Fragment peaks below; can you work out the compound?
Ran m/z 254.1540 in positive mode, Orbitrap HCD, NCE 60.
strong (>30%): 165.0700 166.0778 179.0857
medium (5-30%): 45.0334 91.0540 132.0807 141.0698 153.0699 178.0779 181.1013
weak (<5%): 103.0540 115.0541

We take [M+H]+, so the intact neutral weighs 254.1540 - 1.0073 = 253.1467 Da.
Filtering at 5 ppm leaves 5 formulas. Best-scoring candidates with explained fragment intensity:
C17H19NO +0.2 ppm, 100%
C9H21ClFN5 -0.9 ppm, 0%
C7H17F2N7O +1.8 ppm, 98%
C9H23N3O3S +2.8 ppm, 2%
C14H20FNO2 -4.3 ppm, 7%
Final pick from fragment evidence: C17H19NO, at +0.2 ppm, RDBE 9.
Subformula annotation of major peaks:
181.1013 C14H13+, loss of C3H7NO
179.0857 C14H11+, loss of C3H9NO
178.0779 C14H10+, loss of C3H10NO
166.0778 C13H10+, loss of C4H10NO
165.0700 C13H9+, loss of C4H11NO
153.0699 C12H9+, loss of C5H11NO
141.0698 C11H9+, loss of C6H11NO
91.0540 C7H7+, loss of C10H13NO; benzyl/tropylium
45.0334 C2H5O+, loss of C15H15N
Putative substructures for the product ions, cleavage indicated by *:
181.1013 *Cc1ccccc1C(*)c1ccccc1
179.0857 *Cc1ccccc1C(*)c1ccccc1
178.0779 *Cc1ccccc1C(*)c1ccccc1
166.0778 *c1ccccc1C(*)c1ccccc1
These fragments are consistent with Nefopam, C17H19NO (CN1CCOC(c2ccccc2)c2ccccc2C1).
To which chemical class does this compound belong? Amines
